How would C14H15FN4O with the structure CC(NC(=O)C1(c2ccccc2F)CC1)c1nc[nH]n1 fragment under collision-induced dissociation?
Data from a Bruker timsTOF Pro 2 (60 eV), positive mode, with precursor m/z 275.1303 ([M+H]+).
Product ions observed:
picco 83.0299 int. 8
picco 89.0392 int. 5
picco 96.0567 int. 4
picco 109.0454 int. 83 C7H6F+
picco 115.0548 int. 100 C9H7+
picco 133.0457 int. 67 C9H6F+
picco 135.0612 int. 16 C9H8F+
